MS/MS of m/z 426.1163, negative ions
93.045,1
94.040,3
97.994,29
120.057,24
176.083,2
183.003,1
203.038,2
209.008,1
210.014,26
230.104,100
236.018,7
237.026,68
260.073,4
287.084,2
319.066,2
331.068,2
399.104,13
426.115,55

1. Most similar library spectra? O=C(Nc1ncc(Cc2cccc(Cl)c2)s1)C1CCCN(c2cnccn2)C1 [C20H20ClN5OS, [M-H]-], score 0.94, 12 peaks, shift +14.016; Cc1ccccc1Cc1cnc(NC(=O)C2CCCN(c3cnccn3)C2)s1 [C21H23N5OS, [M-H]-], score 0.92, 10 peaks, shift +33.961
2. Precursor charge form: [M-H]-
3. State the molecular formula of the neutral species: C21H22ClN5OS
4. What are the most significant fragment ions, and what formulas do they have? 399.104 C20H20ClN4OS-, 237.026 C11H10ClN2S-, 210.014 C10H9ClNS-, 120.057 C6H6N3-, 97.994 C3H2N2S-
5. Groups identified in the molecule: amide, benzene ring, piperidine, thiazole, aryl chloride
6. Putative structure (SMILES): Cc1ccc(Cc2cnc(NC(=O)C3CCCN(c4cnccn4)C3)s2)cc1Cl
7. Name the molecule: N-{5-[(3-chloro-4-methylphenyl)methyl]-1,3-thiazol-2-yl}-1-(pyrazin-2-yl)piperidine-3-carboxamide
8. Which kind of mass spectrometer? Bruker timsTOF Pro 2
9. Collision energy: 40 eV
10. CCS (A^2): 215.7
